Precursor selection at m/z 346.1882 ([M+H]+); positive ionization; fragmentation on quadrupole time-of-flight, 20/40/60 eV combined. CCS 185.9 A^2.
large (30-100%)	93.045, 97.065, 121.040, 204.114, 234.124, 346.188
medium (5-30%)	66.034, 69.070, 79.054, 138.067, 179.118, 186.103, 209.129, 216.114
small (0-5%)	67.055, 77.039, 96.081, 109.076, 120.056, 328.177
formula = C17H23N5O3
precursor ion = C17H24N5O3+
fragments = 234.124 C12H16N3O2+, 204.114 C11H14N3O+, 121.040 C6H5N2O+, 97.065 C6H9O+, 93.045 C5H5N2+
smiles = o1nc(C(C)C)nc1C(NC(=O)c1cnc(C)cn1)C1CCOCC1
name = 5-methyl-N-[(oxan-4-yl)[3-(propan-2-yl)-1,2,4-oxadiazol-5-yl]methyl]pyrazine-2-carboxamide
